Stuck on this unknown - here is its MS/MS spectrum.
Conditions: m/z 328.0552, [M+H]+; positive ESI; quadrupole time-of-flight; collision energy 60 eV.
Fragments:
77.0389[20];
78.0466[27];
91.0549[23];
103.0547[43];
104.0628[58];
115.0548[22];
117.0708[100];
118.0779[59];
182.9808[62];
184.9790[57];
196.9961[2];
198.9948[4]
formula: C14H18BrNO3
smiles: COC(=O)C(C)NC(=O)CCc1ccc(Br)c(C)c1
